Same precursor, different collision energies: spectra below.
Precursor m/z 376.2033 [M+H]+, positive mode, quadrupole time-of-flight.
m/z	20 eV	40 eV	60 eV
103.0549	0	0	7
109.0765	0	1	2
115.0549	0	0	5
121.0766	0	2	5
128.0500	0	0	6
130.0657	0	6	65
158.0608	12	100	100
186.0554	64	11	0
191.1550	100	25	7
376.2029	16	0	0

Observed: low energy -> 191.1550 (C12H19N2+) base peak; high energy -> 158.0608 (C10H8NO+) base peak.
- Formula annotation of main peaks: 191.1550 C12H19N2+, 186.0554 C11H8NO2+, 158.0608 C10H8NO+, 130.0657 C9H8N+
- Formula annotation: C23H25N3O2
- Identify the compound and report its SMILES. O=C(Cc1cc2ccccc2[nH]c1=O)Nc1cccc(N2CCCCCC2)c1
